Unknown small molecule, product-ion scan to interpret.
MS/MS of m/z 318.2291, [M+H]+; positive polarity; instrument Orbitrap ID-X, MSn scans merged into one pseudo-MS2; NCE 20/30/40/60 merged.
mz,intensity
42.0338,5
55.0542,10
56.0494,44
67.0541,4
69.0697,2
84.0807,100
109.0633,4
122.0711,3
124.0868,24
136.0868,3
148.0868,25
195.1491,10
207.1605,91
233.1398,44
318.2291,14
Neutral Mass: 317.2216
Precursor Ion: C17H28N5O+
Formula: C17H27N5O
Smiles: C1CC(N(C)c2ncc(C)cn2)CN(C(=O)NC2CCCC2)C1
Name: N-cyclopentyl-3-[methyl(5-methylpyrimidin-2-yl)amino]piperidine-1-carboxamide
